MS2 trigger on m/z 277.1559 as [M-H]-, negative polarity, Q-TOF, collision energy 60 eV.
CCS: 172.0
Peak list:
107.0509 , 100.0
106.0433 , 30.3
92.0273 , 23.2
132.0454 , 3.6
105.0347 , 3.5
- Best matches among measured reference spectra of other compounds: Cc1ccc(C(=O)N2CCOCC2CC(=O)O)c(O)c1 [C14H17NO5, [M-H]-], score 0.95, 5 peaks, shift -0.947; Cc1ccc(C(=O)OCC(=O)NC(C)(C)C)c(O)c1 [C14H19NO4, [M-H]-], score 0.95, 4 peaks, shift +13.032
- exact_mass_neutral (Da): 278.1630
- Candidate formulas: C15H22N2O3 (+0.5 ppm), C12H23FN2O4 (-3.6 ppm), C9H23N6O2P (+4.2 ppm), C14H27ClO3 (-6.1 ppm), C13H21F3N2O (+9.3 ppm); 13 CHNOPSFCl formulas within 10 ppm
- What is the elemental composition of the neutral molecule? C15H22N2O3
- Translate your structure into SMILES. Cc1ccc(C(=O)NCCCN2CCOCC2)c(O)c1
